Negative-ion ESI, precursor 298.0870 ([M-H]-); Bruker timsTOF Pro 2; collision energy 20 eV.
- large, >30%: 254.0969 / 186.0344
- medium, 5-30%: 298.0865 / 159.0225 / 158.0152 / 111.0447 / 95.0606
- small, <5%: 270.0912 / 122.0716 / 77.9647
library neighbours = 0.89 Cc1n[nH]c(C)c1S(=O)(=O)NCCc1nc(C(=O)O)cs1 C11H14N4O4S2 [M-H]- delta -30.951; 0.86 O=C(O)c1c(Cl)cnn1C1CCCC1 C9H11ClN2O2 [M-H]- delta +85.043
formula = C12H17N3O4S
fragments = 254.0969 C11H16N3O2S-, 186.0344 C6H8N3O2S-, 95.0606 C5H7N2-
rdbe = 6
groups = carboxylic acid; sulfonamide; pyrazole
smiles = n1[nH]c(C)c(S(=O)(=O)N2CC3(CCC3)C2C(=O)O)c1C
